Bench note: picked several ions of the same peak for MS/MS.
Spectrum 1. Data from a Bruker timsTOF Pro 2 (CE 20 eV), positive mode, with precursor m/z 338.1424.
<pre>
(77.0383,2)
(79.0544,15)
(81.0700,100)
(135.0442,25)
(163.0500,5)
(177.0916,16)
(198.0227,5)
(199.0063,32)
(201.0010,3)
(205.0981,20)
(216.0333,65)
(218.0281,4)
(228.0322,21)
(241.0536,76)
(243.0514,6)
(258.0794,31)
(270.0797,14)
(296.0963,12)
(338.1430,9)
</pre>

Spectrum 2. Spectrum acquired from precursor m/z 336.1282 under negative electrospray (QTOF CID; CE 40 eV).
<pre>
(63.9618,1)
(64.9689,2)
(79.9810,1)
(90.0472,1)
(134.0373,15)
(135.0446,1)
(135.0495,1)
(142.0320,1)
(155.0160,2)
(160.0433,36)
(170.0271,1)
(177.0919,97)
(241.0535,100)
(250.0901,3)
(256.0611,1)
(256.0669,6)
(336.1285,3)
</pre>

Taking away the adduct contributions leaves 337.1351 from 338.1424 as [M+H]+; 337.1355 from 336.1282 as [M-H]-.
{"formula": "C17H23NO4S", "fragments": "from the [M-H]- precursor, 256.0669 C11H14NO4S-; 241.0535 C11H13O4S-; 177.0919 C11H13O2-; 160.0433 C6H10NO2S-; 134.0373 C8H6O2-", "name": "propan-2-yl 5-{[(cyclopent-2-en-1-yl)methyl]sulfamoyl}-2-methylbenzoate", "smiles": "Cc1ccc(S(=O)(=O)NCC2C=CCC2)cc1C(=O)OC(C)C"}
